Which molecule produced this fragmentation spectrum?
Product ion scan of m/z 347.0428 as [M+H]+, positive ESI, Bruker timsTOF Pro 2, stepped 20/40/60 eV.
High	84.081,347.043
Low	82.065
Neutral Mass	346.0351
Precursor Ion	C13H20BrN2O2S+
Fragments	84.081 C5H10N+
Diagnostic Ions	84.081 = tetrahydropyridinium (piperidine type)
Formula	C13H19BrN2O2S
Rdbe	5
Groups	secondary amine, sulfonamide, benzene ring, piperidine, aryl bromide
Smiles	Cc1c(Br)cccc1S(=O)(=O)N(C)C1CCNCC1
Name	3-bromo-N,2-dimethyl-N-(piperidin-4-yl)benzene-1-sulfonamide
